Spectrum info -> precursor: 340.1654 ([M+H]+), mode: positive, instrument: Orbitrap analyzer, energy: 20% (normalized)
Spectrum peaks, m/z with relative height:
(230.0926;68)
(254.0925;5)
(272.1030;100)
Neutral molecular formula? C19H21N3O3. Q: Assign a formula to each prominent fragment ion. 272.1030 C14H14N3O3+; 254.0925 C14H12N3O2+; 230.0926 C12H12N3O2+. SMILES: CC(=O)Nc1cccc(NC(=O)c2ccnc(OC3CCCC3)c2)c1.
